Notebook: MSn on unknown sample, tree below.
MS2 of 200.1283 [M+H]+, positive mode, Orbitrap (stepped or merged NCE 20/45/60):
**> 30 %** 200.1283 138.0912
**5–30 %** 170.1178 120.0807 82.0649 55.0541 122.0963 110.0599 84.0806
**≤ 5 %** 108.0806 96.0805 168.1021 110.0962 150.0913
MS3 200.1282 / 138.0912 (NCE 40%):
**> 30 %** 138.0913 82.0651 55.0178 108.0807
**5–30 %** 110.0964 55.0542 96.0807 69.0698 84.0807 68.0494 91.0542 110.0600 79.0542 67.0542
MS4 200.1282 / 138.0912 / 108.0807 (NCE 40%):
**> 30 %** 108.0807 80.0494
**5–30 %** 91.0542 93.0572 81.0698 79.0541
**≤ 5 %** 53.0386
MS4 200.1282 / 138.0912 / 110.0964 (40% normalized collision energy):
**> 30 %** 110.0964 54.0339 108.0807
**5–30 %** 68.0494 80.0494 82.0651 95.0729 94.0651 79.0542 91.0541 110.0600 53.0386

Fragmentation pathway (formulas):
C10H18NO3+, minus C2H6O2 gives C8H12NO+, minus CH2O gives C7H10N+
C10H18NO3+, minus C2H6O2 gives C8H12NO+, minus CO gives C7H12N+
Question: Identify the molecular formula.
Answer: C10H17NO3
Question: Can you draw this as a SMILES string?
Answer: COCC1(CO)C(=O)C2CCN1CC2
Question: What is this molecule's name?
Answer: 2-(Hydroxymethyl)-2-(methoxymethyl)-1-azabicyclo(2.2.2)octan-3-one
